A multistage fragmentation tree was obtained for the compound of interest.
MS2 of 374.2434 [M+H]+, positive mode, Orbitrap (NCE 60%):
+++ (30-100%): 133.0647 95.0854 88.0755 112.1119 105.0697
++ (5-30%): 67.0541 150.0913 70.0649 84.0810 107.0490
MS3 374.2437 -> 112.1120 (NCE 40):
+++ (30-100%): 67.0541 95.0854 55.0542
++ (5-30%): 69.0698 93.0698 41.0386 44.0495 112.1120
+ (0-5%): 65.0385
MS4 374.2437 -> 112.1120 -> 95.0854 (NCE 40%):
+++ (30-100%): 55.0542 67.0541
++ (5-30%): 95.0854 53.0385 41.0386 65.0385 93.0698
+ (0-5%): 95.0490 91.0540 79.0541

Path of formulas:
C21H32N3O3+ -(C14H18N2O3)-> C7H14N+ -(H3N)-> C7H11+
1. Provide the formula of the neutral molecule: C21H31N3O3
2. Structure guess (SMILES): O=C(NCC1(N2CCOCC2)CCCCC1)NC1COc2ccccc2C1
